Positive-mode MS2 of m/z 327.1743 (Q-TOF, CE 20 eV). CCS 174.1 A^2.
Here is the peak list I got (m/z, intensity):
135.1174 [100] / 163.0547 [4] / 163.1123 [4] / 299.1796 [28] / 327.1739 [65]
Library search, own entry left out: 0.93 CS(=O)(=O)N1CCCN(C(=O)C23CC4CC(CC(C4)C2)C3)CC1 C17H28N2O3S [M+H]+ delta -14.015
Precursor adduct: [M+H]+
Formula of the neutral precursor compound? C16H26N2O3S
What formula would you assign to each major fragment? 299.1796 C15H27N2O2S+; 163.1123 C11H15O+; 135.1174 C10H15+
What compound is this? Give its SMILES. C1C2CC3CC(C2)CC1(C(=O)N1CCN(S(C)(=O)=O)CC1)C3
